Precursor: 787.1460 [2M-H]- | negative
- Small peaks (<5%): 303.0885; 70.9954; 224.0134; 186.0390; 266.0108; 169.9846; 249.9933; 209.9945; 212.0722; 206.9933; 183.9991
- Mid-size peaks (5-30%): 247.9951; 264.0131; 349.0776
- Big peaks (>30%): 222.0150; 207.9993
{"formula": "C18H19ClN2O4S", "smiles": "Cc1nc(-c2cccc(Cl)c2)sc1C(=O)N(CC(=O)O)C1CCOCC1", "instrument": "Bruker timsTOF Pro 2", "collision_energy": "60 eV", "ccs": "270.7"}
